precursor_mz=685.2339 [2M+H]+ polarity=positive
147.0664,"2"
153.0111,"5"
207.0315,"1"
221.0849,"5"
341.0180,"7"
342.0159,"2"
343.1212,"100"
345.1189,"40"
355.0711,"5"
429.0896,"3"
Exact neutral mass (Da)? 342.1135. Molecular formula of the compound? C19H19ClN2O2. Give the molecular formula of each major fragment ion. 343.1212 C19H20ClN2O2+, 153.0111 C8H6ClO+. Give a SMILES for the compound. c1cc(C)cc(Cl)c1C(=O)N1CC2CC(C1)c1cccc(=O)n1C2. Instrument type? Bruker timsTOF Pro 2. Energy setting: 40 eV. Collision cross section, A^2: 240.8.
